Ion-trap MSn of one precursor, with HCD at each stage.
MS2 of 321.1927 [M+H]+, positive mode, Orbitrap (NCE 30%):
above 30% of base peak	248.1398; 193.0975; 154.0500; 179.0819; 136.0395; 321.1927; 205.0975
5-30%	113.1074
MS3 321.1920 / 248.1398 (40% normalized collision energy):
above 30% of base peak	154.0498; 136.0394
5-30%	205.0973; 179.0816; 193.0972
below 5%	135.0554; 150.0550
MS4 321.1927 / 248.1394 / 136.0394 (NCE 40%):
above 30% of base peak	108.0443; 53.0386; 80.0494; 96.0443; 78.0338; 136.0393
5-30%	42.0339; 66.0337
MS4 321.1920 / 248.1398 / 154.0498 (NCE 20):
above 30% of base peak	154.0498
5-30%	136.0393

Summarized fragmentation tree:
C16H25N4O3+, minus C3H7NO gives C13H18N3O2+, minus C6H12N2 gives C7H6NO2+
1. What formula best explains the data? C16H24N4O3
2. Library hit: N-ethyl-2-[4-(1-methyl-2-oxo-1,2-dihydropyridine-3-carbonyl)-1,4-diazepan-1-yl]acetamide
3. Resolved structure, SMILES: CCNC(=O)CN1CCCN(C(=O)c2cccn(C)c2=O)CC1
